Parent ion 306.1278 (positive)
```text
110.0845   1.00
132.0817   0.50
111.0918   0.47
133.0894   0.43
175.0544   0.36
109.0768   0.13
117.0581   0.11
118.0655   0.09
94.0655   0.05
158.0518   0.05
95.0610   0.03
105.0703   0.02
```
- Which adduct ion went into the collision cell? [M+H]+
- Mass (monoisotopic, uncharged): 305.1198
- Candidate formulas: C15H16F5N (+0.8 ppm), C15H19N3O2S (+2.4 ppm), C8H16FN9OS (+7.4 ppm); 39 CHNOPSFCl formulas within 10 ppm
- Give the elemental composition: C15H19N3O2S
- Assign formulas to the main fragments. 133.0894 C9H11N+, 132.0817 C9H10N+, 111.0918 C6H11N2+, 110.0845 C6H10N2+, 109.0768 C6H9N2+
- How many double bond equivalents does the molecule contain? 8
- Deduced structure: Cc1cccc2c1CCN2S(=O)(=O)c1c(C)nn(C)c1C
- Which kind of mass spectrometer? Bruker timsTOF Pro 2
- Which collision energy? 40 eV
- CCS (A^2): 168.8
